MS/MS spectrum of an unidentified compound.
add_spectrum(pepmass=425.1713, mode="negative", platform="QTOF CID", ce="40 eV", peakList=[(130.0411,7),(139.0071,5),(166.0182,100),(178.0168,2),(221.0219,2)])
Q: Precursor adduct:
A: [M+HCOO]-
Q: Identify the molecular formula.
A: C17H25ClN6O2
Q: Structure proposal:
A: CC(C)(O)CN1CCN(C(=O)NCCc2cnc3c(Cl)cnn3c2)CC1
Q: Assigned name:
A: N-(2-{3-chloropyrazolo[1,5-a]pyrimidin-6-yl}ethyl)-4-(2-hydroxy-2-methylpropyl)piperazine-1-carboxamide
